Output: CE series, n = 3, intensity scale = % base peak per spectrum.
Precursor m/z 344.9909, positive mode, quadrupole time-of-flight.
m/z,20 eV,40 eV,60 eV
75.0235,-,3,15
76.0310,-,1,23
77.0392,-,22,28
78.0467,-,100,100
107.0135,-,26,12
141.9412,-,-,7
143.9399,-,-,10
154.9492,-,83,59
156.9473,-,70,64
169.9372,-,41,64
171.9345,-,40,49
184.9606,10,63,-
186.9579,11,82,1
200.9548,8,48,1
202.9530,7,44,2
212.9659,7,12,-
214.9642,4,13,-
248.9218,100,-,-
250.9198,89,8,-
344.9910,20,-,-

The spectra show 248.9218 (C7H6BrO3S+) as the strongest signal at low energy, with 78.0467 (C6H6+) taking its place at high energy.
Question: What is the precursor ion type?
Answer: [M+H]+
Question: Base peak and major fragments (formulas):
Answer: 248.9218 C7H6BrO3S+; 184.9606 C7H6BrO+; 169.9372 C6H3BrO+; 154.9492 C6H4Br+; 78.0467 C6H6+; 77.0392 C6H5+; 76.0310 C6H4+; 75.0235 C6H3+
Question: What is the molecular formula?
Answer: C12H13BrN2O3S
Question: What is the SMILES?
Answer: COc1cc(S(=O)(=O)n2nc(C)cc2C)ccc1Br
Question: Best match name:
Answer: 1-(4-bromo-3-methoxybenzenesulfonyl)-3,5-dimethyl-1H-pyrazole
